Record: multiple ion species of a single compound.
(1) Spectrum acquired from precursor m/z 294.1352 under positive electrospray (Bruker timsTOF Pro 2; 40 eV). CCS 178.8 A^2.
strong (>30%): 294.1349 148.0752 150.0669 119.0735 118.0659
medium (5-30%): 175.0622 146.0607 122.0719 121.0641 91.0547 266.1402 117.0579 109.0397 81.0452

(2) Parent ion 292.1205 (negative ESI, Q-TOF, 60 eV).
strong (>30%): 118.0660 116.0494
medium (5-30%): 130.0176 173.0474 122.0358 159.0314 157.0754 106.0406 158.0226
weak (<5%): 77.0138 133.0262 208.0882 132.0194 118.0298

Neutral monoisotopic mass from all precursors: 293.1279 from 294.1352 as [M+H]+; 293.1278 from 292.1205 as [M-H]-.
{"formula": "C16H15N5O", "fragments": "from the [M-H]- precursor, 173.0474 C8H5N4O-; 159.0314 C7H3N4O-; 158.0226 C7H2N4O-; 118.0660 C8H8N-; 116.0494 C8H6N-", "smiles": "Cc1nc2ccc(NC(=O)c3ccnc(C4CC4)c3)cn2n1", "name": "2-cyclopropyl-N-{2-methyl-[1,2,4]triazolo[1,5-a]pyridin-6-yl}pyridine-4-carboxamide"}
